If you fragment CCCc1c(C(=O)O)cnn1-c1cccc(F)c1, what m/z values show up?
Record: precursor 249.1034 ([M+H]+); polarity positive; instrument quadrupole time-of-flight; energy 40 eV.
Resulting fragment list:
109.0451 <64%> <C7H6F+>; 122.0407 <81%>; 136.0557 <68%>; 148.0562 <67%>; 163.0666 <99%> <C9H8FN2+>; 175.0670 <100%> <C10H8FN2+>; 176.0750 <66%> <C10H9FN2+>; 189.0461 <71%> <C10H6FN2O+>
Collision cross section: 153.9
